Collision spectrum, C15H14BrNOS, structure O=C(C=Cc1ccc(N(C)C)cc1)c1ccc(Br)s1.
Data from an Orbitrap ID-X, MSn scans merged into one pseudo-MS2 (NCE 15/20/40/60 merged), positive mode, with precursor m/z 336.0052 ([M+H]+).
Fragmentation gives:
- Strong [over 30%]: 146.0965 174.0916 188.9006 336.0055
- Medium [5 to 30%]: 81.9872 107.0730 116.9335 130.0652 131.0730 160.0758 199.0452 319.9742
- Weak [up to 5%]: 99.9977 132.0809 160.9056 320.9819
